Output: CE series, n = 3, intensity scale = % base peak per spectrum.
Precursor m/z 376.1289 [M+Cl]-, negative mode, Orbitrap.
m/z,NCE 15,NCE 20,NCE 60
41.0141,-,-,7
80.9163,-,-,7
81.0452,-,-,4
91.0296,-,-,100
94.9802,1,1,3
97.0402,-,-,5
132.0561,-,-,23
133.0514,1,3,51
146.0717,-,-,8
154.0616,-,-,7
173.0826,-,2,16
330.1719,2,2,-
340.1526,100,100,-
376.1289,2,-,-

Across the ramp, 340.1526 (C16H18N7O2-) is the base peak at the low end and 91.0296 (C5H3N2-) at the high end.
- MS2 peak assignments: 340.1526 C16H18N7O2-; 173.0826 C9H9N4-; 133.0514 C6H5N4-; 132.0561 C7H6N3-; 91.0296 C5H3N2-
- Determine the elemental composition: C16H19N7O2
- Structure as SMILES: n1cnc(NC2CCN(c3cc(=O)n(C)c(=O)n3C)C2)c2cccn12
